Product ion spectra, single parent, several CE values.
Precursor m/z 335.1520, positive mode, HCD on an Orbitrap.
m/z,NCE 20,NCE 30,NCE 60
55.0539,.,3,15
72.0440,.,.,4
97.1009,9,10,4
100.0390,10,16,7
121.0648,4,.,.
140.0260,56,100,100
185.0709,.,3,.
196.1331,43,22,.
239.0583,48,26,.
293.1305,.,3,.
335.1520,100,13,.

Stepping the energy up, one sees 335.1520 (C18H24ClN2O2+) lose its lead to 140.0260 (C7H7ClN+).
So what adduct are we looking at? [M+H]+. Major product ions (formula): 239.0583 C11H12ClN2O2+, 196.1331 C11H18NO2+, 140.0260 C7H7ClN+, 100.0390 C4H6NO2+, 97.1009 C7H13+, 55.0539 C4H7+. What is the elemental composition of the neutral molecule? C18H23ClN2O2. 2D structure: CC1CCC(NC(=O)C2CC(=O)N(c3ccc(Cl)cc3)C2)CC1. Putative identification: 1-(4-chlorophenyl)-N-(4-methylcyclohexyl)-5-oxopyrrolidine-3-carboxamide.
